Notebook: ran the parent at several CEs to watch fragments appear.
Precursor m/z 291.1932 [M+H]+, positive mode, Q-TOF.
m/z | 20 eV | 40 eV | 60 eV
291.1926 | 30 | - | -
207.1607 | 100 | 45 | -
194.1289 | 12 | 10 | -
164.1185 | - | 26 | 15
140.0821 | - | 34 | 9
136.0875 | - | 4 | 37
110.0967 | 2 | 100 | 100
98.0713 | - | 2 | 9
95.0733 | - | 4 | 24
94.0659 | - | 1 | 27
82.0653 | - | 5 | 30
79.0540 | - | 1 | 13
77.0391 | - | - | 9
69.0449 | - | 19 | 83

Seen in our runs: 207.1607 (C11H19N4+) tops the low-energy scan, 110.0967 (C7H12N+) tops the high-energy scan.
{"formula": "C14H22N6O", "smiles": "Cc1noc(CN2CCCC(Cn3nc(C)nc3C)C2)n1"}
